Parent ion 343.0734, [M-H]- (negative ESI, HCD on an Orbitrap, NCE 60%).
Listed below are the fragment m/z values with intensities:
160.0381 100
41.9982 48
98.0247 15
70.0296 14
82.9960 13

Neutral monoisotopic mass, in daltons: 344.0806
Precursor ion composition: C15H14F3N2O2S-
Q: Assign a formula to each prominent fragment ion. 160.0381 C7H5F3N-; 98.0247 C4H4NO2-; 82.9960 C4H3S-; 70.0296 C3H4NO-; 41.9982 CNO-
Assign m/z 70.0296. C3H4NO-
The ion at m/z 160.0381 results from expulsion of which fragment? C8H9NO2S
Are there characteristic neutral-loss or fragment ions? 41.9982 = cyanate
Proposed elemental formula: C15H15F3N2O2S
Index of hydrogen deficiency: 8
Groups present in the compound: alcohol; urea; benzene ring; thiophene; trifluoromethyl
Give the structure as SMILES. C(C)(O)(CNC(=O)Nc1cccc(C(F)(F)F)c1)c1cccs1
